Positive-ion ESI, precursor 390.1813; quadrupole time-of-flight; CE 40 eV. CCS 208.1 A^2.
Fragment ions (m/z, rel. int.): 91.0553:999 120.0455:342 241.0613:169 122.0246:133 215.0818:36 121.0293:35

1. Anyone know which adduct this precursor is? [M+H]+
2. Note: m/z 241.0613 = C13H9N2O3+
3. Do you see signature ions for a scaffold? 91.0553 = benzyl/tropylium
4. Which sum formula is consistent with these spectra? C23H23N3O3
5. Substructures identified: amide, benzene ring, pyridine
6. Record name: 6-oxo-N-{4-[(1-phenylbutyl)carbamoyl]phenyl}-1,6-dihydropyridine-3-carboxamide
7. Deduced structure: CCCC(NC(=O)c1ccc(NC(=O)c2ccc(=O)[nH]c2)cc1)c1ccccc1
